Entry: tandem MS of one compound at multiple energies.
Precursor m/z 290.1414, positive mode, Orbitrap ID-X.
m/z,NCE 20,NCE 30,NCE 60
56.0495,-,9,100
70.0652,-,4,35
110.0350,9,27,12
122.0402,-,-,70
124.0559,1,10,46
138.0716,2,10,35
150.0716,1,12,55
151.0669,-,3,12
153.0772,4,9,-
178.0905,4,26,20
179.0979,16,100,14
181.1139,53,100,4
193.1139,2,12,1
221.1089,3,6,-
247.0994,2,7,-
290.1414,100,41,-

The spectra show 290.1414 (C14H17FN5O+) as the strongest signal at low energy, with 56.0495 (C3H6N+) taking its place at high energy.
So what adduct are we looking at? [M+H]+. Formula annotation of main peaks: 193.1139 C11H14FN2+, 181.1139 C10H14FN2+, 179.0979 C10H12FN2+, 178.0905 C10H11FN2+, 151.0669 C8H8FN2+, 150.0716 C9H9FN+, 138.0716 C8H9FN+, 124.0559 C7H7FN+. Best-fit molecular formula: C14H16FN5O. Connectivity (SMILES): C1CN(C(=O)Cn2cncn2)CCN1c1ccccc1F. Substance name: 1-[4-(2-fluorophenyl)piperazin-1-yl]-2-(1H-1,2,4-triazol-1-yl)ethan-1-one.
